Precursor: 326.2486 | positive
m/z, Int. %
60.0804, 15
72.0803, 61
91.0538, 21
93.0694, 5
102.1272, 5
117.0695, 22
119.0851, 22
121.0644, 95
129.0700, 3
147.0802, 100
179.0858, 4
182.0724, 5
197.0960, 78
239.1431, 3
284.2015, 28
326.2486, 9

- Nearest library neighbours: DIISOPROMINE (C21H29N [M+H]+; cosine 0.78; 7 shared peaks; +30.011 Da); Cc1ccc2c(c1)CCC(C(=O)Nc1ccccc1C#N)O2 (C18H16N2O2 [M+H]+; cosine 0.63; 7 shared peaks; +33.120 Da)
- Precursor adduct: [M+H]+
- Candidate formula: C22H31NO
- Give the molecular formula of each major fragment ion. 284.2015 C19H26NO+, 197.0960 C14H13O+, 147.0802 C10H11O+, 121.0644 C8H9O+, 119.0851 C9H11+, 117.0695 C9H9+, 91.0538 C7H7+, 72.0803 C4H10N+
- Any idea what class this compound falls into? Diphenylmethanes
- What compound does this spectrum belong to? tolterodine
- Resolved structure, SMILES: c1(O)ccc(C)cc1C(CCN(C(C)C)C(C)C)c1ccccc1
- Which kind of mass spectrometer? Orbitrap ID-X
- Energy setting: 45% (normalized)
